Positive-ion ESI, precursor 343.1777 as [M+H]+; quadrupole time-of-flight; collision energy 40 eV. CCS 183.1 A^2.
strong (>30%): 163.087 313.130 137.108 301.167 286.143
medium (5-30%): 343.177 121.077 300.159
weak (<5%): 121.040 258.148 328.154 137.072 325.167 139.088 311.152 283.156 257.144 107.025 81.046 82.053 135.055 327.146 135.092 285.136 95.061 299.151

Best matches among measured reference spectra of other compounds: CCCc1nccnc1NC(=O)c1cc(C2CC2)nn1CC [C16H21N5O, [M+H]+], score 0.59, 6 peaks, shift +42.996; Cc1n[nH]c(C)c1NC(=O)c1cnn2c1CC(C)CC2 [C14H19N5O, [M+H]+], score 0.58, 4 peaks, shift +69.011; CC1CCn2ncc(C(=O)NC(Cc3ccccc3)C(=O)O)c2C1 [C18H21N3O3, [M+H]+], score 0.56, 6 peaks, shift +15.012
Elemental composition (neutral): C18H22N4O3
State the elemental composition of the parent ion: C18H23N4O3+
Which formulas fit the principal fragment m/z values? 328.154 C17H20N4O3+; 313.130 C16H17N4O3+; 301.167 C16H21N4O2+; 163.087 C9H11N2O+; 137.108 C8H13N2+; 137.072 C7H9N2O+; 121.077 C7H9N2+; 121.040 C6H5N2O+
Best-matching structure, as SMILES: COc1cc(NC(=O)c2cnc3n2CCCCC3)ccc1NC(C)=O
